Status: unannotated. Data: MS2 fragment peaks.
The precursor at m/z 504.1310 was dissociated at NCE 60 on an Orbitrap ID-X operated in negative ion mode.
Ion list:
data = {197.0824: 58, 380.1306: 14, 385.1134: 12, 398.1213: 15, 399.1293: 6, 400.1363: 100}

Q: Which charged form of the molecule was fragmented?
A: [M-H]-
Q: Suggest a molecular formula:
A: C26H21F2N5O2S
Q: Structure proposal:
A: c1(-c2ccc3c(c2)ncn3-c2cc(NS(=O)(=O)C3CC3)cc(-c3ccc(F)cc3F)c2)cnn(C)c1
